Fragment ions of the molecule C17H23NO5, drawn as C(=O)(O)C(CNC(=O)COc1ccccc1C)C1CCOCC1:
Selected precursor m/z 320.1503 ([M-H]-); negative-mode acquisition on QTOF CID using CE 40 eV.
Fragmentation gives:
106.066=100;107.050=66;164.072=16;172.098=8
